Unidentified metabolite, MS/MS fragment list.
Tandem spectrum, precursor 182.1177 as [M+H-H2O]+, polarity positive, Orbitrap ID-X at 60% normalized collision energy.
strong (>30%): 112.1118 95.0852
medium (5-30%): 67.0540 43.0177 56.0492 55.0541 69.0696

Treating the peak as [M+H-H2O]+ leaves a neutral of 182.1177 + 17.0033 = 199.1210 Da.
Only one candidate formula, C10H17NO3, falls inside +/-5 ppm (+0.7 ppm; RDBE 3).
Can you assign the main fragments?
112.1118 C7H14N+, loss of C3H2O2
95.0852 C7H11+, loss of C3H5NO2
69.0696 C5H9+, loss of C5H7NO2
67.0540 C5H7+, loss of C5H9NO2
56.0492 C3H6N+, loss of C7H10O2
55.0541 C4H7+, loss of C6H9NO2
43.0177 C2H3O+, loss of C8H13NO
So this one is 1-acetamidocycloheptane-1-carboxylic acid, C10H17NO3, with SMILES CC(=O)NC1(C(=O)O)CCCCCC1.
